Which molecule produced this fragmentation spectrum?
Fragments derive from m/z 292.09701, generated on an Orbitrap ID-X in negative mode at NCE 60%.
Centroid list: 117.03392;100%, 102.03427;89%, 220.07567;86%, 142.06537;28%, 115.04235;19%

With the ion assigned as [M-H]-, the free molecule has mass 292.09701 + 1.0073 = 293.1043.
We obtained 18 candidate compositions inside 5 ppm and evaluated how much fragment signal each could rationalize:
C13H16ClN5O -0.2 ppm, 100%
C12H16N5O2P +0.4 ppm, 100%
C18H15NO3 -3.1 ppm, 100%
Result: C18H15NO3 (-3.1 ppm, RDBE 12). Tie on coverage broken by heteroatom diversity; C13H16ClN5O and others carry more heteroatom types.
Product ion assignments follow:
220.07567 C15H10NO-, loss of C3H4O2
142.06537 C10H8N-, loss of C8H6O3
115.04235 C8H5N-, loss of C10H9O3
Solution: oxaprozin (C18H15NO3), SMILES c1(-c2ccccc2)oc(CCC(=O)O)nc1-c1ccccc1.
